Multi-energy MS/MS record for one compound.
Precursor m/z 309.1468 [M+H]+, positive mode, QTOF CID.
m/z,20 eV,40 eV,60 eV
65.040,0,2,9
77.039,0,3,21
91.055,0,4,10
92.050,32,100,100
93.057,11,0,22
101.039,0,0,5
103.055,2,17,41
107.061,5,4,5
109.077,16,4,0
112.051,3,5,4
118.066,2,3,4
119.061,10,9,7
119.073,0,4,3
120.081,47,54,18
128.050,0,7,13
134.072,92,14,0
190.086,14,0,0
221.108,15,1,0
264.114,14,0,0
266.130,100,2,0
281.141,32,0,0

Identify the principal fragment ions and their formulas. 221.108 C15H13N2+, 128.050 C9H6N+, 120.081 C8H10N+, 119.061 C7H7N2+, 109.077 C6H9N2+, 103.055 C8H7+, 93.057 C6H7N+, 92.050 C6H6N+
Molecular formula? C16H16N6O
Proposed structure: O=C(NCc1ccccn1)C(Cc1ccccc1)n1cnnn1
